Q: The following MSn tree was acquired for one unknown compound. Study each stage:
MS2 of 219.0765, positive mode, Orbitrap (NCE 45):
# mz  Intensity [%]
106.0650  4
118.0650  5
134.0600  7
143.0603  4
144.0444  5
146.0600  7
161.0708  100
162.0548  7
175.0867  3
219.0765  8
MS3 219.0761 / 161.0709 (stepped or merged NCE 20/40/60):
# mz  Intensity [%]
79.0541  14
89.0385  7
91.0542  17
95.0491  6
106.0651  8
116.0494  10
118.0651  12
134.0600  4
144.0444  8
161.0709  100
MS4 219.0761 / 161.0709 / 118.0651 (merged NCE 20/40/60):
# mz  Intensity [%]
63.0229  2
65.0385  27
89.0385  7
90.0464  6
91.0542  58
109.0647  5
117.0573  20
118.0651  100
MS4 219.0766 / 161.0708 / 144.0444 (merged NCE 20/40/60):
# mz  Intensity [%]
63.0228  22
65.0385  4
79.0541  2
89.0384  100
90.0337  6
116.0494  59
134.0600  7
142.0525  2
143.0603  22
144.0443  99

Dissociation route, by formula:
C11H11N2O3+, minus C2H2O2 gives C9H9N2O+, minus CHNO gives C8H8N+
C11H11N2O3+, minus C2H2O2 gives C9H9N2O+, minus H3N gives C9H6NO+
So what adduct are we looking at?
[M+H]+
Assigned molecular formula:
C11H10N2O3
Translate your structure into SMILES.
Cc1cccc2c(=O)n(CC(=O)O)cnc12
